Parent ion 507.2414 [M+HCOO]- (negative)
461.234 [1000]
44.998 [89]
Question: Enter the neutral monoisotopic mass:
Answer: 462.2431
Question: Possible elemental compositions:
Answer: C27H31FN4O2 (+0.2 ppm), C20H39N4O4PS (+0.5 ppm), C22H31F5N4O (+3.0 ppm), C21H33F3N4O4 (-4.7 ppm); 76 CHNOPSFCl formulas within 5 ppm
Question: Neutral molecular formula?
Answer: C27H31FN4O2
Question: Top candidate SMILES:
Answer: O=C(NCCN1CCCC1)c1cc(-c2ccc(CN3CCOCC3)cc2)nc2ccc(F)cc12
Question: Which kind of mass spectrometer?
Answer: Orbitrap ID-X
Question: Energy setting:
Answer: NCE 15
